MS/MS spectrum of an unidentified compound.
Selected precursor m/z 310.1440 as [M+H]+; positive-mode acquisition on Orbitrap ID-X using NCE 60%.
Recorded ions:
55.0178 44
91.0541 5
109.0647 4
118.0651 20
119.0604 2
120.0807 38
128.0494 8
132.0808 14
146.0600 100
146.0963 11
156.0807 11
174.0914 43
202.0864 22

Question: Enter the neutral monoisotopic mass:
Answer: 309.1365
Question: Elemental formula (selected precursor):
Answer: C19H20NO3+
Question: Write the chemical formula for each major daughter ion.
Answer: 202.0864 C12H12NO2+; 174.0914 C11H12NO+; 146.0600 C9H8NO+; 120.0807 C8H10N+; 55.0178 C3H3O+
Question: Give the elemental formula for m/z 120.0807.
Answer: C8H10N+
Question: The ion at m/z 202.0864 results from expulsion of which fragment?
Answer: C7H8O
Question: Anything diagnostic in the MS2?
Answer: 91.0541 = benzyl/tropylium
Question: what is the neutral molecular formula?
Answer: C19H19NO3
Question: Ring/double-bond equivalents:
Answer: 11
Question: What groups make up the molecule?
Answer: ester, amide, benzene ring
Question: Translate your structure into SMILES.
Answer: Cc1ccc(OC(=O)CCC(=O)N2CCc3ccccc32)cc1
Question: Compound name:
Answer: 4-methylphenyl 4-(2,3-dihydro-1H-indol-1-yl)-4-oxobutanoate
